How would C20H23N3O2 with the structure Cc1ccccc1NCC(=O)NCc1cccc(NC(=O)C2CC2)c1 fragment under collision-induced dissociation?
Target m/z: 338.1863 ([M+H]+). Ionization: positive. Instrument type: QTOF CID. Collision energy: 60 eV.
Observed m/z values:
77.0387 -> 8 (C6H5+)
91.0543 -> 67 (C7H7+)
93.0699 -> 7 (C7H9+)
106.0654 -> 18 (C7H8N+)
117.0570 -> 6 (C8H7N+)
118.0658 -> 7 (C8H8N+)
120.0811 -> 100 (C8H10N+)
129.0701 -> 6
130.0657 -> 9 (C9H8N+)
131.0744 -> 15 (C9H9N+)
132.0448 -> 19 (C8H6NO+)
146.0603 -> 20 (C9H8NO+)
